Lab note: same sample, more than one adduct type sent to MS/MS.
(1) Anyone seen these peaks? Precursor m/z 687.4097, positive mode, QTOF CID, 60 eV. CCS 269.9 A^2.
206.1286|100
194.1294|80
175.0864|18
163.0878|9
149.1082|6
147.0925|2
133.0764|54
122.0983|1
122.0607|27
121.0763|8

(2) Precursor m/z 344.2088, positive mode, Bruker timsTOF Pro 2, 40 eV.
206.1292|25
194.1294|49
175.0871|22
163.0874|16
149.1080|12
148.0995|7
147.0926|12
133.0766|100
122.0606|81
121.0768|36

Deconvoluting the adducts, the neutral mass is 343.2012 from 687.4097 as [2M+H]+, 343.2015 from 344.2088 as [M+H]+.
1. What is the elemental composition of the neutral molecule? C18H25N5O2
2. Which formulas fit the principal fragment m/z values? from the [M+H]+ precursor, 206.1292 C11H16N3O+, 194.1294 C10H16N3O+, 133.0766 C8H9N2+, 122.0606 C7H8NO+, 121.0768 C7H9N2+
3. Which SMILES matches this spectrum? CCc1[nH]ccc1C(=O)NCC1CCC(=O)N(C)C1c1cnn(C)c1
